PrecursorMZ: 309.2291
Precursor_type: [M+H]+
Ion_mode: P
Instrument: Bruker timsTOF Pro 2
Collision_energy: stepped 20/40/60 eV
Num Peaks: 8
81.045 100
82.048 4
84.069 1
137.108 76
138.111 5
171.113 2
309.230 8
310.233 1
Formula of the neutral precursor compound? C16H28N4O2
Structure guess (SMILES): CCC(C(=O)O)N1CCN(Cc2cnn(C(C)(C)C)c2)CC1
